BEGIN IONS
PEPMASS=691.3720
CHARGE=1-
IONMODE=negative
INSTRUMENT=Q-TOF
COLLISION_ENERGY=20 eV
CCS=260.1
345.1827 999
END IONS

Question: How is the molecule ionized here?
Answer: [2M-H]-
Question: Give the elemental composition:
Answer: C19H26N2O4
Question: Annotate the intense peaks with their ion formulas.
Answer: 345.1827 C19H25N2O4-
